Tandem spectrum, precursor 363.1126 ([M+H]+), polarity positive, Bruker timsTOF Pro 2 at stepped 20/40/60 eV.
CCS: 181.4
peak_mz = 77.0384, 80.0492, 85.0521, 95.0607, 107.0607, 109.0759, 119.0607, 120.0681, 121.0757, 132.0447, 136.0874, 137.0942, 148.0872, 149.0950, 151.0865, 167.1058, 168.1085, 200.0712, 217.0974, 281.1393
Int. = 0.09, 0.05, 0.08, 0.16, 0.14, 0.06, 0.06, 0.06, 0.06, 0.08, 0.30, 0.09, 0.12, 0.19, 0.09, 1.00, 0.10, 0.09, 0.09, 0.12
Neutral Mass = 362.1049
Precursor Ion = C16H19N4O4S+
Diagnostic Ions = 77.0384 = phenyl
Formula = C16H18N4O4S
Rdbe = 10
Groups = sulfonamide; benzene ring; pyrazole
Smiles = Cn1cc(C2OCCC2NS(=O)(=O)Cc2noc3ccccc23)cn1
